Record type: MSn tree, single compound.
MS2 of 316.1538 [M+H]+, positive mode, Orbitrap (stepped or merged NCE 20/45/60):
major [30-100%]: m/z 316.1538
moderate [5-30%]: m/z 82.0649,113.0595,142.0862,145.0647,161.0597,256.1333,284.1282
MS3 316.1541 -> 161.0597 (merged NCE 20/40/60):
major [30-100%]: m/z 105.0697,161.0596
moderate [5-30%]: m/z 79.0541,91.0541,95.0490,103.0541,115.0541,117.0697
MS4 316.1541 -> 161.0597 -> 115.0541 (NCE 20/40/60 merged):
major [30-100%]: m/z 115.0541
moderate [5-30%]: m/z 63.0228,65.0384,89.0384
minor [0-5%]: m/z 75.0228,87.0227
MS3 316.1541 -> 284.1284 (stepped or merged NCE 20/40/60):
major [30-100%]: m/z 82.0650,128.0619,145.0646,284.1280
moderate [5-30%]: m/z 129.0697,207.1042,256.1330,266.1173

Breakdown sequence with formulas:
C18H22NO4+ -(C8H13NO2)-> C10H9O2+ -(CH2O2)-> C9H7+
C18H22NO4+ -(CH4O)-> C17H18NO3+
Q: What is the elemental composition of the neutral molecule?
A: C18H21NO4
Q: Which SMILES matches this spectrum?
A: COC(=O)C1CCN(Cc2cc(=O)oc3cc(C)ccc23)CC1
